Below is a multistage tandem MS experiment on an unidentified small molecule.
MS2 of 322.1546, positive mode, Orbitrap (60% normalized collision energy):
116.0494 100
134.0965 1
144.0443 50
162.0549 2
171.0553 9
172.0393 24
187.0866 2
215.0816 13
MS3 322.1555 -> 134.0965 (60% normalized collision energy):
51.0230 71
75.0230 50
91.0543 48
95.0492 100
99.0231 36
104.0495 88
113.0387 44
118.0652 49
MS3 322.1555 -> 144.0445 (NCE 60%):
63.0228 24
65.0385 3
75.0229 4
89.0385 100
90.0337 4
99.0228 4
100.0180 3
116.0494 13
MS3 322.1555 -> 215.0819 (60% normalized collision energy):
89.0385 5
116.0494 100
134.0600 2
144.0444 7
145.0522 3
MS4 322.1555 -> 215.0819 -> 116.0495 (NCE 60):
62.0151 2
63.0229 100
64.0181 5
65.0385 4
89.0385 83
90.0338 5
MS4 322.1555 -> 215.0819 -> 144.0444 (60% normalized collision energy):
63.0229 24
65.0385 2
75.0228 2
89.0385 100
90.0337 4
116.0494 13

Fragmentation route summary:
C19H20N3O2+ -(C10H8N2O2)-> C9H12N+
C19H20N3O2+ -(C10H14N2O)-> C9H6NO+
C19H20N3O2+ -(C7H9N)-> C12H11N2O2+ -(C4H5NO2)-> C8H6N+
C19H20N3O2+ -(C7H9N)-> C12H11N2O2+ -(C3H5NO)-> C9H6NO+
Adduct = [M+H]+
Formula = C19H19N3O2
Smiles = CN(CCNC(=O)c1cc(=O)[nH]c2ccccc12)c1ccccc1
